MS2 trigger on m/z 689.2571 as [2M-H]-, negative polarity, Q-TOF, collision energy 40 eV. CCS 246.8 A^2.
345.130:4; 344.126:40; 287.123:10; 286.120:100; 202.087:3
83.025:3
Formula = C17H19N3O5
Fragments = 344.126 C17H18N3O5-, 286.120 C15H16N3O3-
Smiles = Cc1nc(C2(NC(=O)c3ccc(OCC(=O)O)cc3)CCCC2)no1
Name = 2-(4-{[1-(5-methyl-1,2,4-oxadiazol-3-yl)cyclopentyl]carbamoyl}phenoxy)acetic acid
